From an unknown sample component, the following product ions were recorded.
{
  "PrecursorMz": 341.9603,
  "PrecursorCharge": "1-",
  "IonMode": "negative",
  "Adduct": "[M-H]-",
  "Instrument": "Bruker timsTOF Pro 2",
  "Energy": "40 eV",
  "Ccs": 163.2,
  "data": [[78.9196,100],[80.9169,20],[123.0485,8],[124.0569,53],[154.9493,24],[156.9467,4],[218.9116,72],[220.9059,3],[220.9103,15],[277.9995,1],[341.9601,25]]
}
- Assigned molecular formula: C13H11BrFNO2S
- Best-matching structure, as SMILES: Cc1ccc(F)cc1NS(=O)(=O)c1cccc(Br)c1
